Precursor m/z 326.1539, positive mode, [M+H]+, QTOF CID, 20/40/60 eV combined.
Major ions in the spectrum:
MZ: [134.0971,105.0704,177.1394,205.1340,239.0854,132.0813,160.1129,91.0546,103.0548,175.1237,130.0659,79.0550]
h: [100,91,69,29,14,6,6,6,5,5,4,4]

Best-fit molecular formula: C15H23N3O3S
Structure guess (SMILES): CC(C)NS(=O)(=O)N1CCCNC(=O)C1Cc1ccccc1
Compound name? 2-benzyl-3-oxo-N-(propan-2-yl)-1,4-diazepane-1-sulfonamide
